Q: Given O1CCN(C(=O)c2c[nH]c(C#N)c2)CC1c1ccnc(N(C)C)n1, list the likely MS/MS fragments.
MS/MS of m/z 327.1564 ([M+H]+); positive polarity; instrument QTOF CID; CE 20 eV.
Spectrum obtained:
162.0669 = 1.00
327.1573 = 0.87
166.0981 = 0.24
209.1404 = 0.22
119.0245 = 0.06
138.1033 = 0.03
CCS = 184.7
